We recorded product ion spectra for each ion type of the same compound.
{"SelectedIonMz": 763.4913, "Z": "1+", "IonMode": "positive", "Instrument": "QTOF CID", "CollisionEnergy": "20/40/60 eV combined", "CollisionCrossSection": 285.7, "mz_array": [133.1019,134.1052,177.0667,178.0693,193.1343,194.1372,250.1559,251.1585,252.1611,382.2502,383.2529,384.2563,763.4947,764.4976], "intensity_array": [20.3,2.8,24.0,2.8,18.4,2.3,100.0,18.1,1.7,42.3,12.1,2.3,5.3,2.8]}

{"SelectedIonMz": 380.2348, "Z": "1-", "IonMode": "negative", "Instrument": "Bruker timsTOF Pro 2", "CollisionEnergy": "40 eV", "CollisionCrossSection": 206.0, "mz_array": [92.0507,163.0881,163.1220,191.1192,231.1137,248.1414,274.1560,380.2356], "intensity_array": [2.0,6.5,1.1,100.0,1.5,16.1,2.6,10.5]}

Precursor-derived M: 381.2420 from 763.4913 as [2M+H]+, 381.2421 from 380.2348 as [M-H]-.
Proposed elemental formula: C23H31N3O2
Assigned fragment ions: from the [M-H]- precursor, 248.1414 C13H18N3O2-, 191.1192 C11H15N2O-, 163.0881 C9H11N2O-
Annotated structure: CCN(CC)C(=O)c1cccc(NC(=O)CNC(C)c2cc(C)ccc2C)c1
Best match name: 3-(2-{[1-(2,5-dimethylphenyl)ethyl]amino}acetamido)-N,N-diethylbenzamide
